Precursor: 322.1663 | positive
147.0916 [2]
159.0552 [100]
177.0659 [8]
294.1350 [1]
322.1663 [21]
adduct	[M+H]+
neutral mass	321.1590
formula	C18H19N5O
rdbe	12
name	N-[1-(1-METHYL-1H-INDAZOLE-3-CARBONYL)PYRROLIDIN-3-YL]PYRIDIN-3-AMINE
smiles	Cn1nc(C(=O)N2CCC(Nc3cccnc3)C2)c2ccccc21
instrument	Orbitrap ID-X
collision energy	NCE 30
